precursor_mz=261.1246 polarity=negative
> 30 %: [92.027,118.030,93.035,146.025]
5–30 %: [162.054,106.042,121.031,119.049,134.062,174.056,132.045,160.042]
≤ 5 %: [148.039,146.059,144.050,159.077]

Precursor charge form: [M-H]-. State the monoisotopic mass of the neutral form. 262.1317. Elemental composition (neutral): C14H18N2O3. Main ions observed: 162.054 C9H8NO2-, 146.025 C8H4NO2-, 118.030 C7H4NO-, 93.035 C6H5O-, 92.027 C6H4O-. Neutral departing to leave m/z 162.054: C5H9NO. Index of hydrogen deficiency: 7. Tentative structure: CC(=O)N1CCCN(C(=O)c2cccc(O)c2)CC1. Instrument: Bruker timsTOF Pro 2. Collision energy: 60 eV. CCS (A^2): 164.5.
